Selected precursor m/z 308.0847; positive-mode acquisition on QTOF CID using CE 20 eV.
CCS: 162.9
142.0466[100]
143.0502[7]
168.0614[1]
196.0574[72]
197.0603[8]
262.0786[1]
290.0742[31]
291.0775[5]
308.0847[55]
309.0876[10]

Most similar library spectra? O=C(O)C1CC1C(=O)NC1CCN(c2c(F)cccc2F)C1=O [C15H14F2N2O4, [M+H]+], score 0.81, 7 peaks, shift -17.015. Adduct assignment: [M+H]+. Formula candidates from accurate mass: C14H11F2N3O3 (+1.9 ppm), C9H20ClF2N3S2 (+6.2 ppm), C10H20Cl2FNO4 (+6.8 ppm), C12H11ClFN7 (+8.4 ppm), C20H9N3O (+9.3 ppm); 57 CHNOPSFCl formulas within 10 ppm. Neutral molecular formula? C14H11F2N3O3. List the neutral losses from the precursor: H2O (water) to 290.0742. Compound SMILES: c1(F)cccc(F)c1N1CCC(NC(=O)c2ccon2)C1=O. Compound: N-[1-(2,6-difluorophenyl)-2-oxopyrrolidin-3-yl]-1,2-oxazole-3-carboxamide.
